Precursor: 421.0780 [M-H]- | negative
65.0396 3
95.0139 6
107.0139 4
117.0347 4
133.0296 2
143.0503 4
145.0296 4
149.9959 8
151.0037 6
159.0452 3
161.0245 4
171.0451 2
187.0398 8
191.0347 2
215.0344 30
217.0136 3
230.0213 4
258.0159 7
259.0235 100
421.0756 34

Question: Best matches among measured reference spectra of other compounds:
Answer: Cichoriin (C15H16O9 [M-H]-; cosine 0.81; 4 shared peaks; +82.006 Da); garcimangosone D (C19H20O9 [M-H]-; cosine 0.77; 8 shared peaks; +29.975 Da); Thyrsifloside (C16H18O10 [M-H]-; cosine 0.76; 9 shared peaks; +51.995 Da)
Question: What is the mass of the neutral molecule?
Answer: 422.0849
Question: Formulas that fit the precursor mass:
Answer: C19H18O11 (+0.9 ppm), C11H19ClF3N6O4P (+1.6 ppm), C13H19N4O10P (+3.3 ppm), C14H18ClF2N6O3P (+4.3 ppm); 143 CHNOPSFCl formulas within 5 ppm
Question: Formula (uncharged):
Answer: C19H18O11
Question: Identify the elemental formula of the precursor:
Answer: C19H17O11-
Question: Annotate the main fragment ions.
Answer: 258.0159 C13H6O6-; 215.0344 C12H7O4-; 151.0037 C7H3O4-; 107.0139 C6H3O2-; 95.0139 C5H3O2-
Question: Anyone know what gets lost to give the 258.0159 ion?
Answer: C6H11O5
Question: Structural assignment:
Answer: C1(O)C(Oc2cc(O)c3c(=O)c4c(O)ccc(O)c4oc3c2)OC(CO)C(O)C1O
Question: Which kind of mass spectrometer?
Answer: Orbitrap ID-X, MSn scans merged into one pseudo-MS2
Question: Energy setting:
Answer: NCE 20/40/45/60 merged
